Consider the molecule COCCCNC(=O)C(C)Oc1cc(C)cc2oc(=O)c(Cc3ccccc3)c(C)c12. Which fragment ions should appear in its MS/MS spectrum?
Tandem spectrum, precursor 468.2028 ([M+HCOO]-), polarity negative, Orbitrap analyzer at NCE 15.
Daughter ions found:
| m/z | rel. int. | ion |
|---|---|---|
| 44.998 | 100 |  |
| 288.102 | 87 | C19H14NO2- |
| 422.196 | 42 | C25H28NO5- |
| 350.175 | 37 | C22H24NO3- |
| 279.102 | 7 | C18H15O3- |
| 468.202 | 2 |  |
